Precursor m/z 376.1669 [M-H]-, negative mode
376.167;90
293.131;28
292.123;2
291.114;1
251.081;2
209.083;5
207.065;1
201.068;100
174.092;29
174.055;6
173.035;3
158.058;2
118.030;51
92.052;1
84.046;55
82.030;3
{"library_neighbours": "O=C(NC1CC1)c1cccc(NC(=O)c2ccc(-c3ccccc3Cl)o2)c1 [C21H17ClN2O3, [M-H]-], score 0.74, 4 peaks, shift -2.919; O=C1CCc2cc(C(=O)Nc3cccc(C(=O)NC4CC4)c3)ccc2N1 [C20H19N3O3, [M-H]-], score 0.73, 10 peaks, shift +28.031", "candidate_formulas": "C22H23N3O3 (+0.6 ppm), C15H23N9OS (-1.2 ppm), C14H30ClF2N3O2S (+7.0 ppm); 71 CHNOPSFCl formulas within 10 ppm", "formula": "C22H23N3O3", "smiles": "O=C(Nc1cccc(C(=O)NC2CC2)c1)c1cccc(CN2CCCC2=O)c1", "name": "N-cyclopropyl-3-{3-[(2-oxopyrrolidin-1-yl)methyl]benzamido}benzamide", "instrument": "Bruker timsTOF Pro 2", "collision_energy": "40 eV", "ccs": "207.3"}
